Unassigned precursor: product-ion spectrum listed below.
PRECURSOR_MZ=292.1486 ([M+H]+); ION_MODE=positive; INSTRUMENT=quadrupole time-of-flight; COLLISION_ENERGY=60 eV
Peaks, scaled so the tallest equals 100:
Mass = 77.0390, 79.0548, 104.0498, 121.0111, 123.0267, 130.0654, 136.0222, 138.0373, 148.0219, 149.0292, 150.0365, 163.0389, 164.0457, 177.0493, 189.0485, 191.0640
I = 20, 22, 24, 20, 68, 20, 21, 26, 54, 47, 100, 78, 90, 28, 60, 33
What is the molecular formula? C15H21N3OS
SMILES: Cc1cccc2sc(N3CCN(CCO)C(C)C3)nc12
